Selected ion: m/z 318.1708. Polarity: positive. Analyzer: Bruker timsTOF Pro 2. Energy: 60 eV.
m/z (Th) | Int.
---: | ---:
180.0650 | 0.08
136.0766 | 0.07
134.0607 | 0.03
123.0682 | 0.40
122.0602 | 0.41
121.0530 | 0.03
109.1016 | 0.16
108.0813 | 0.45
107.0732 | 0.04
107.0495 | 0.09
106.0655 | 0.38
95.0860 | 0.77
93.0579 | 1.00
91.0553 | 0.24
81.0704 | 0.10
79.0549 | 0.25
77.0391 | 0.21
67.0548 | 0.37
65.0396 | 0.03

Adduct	[M+H]+
Precursor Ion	C18H24NO4+
Fragments	108.0813 C7H10N+; 95.0860 C7H11+; 93.0579 C6H7N+
Diagnostic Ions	77.0391 = phenyl
Formula	C18H23NO4
Rdbe	8
Smiles	O(CC(=O)O)c1ccc(NC(=O)CC2CC3CCC2C3)c(C)c1
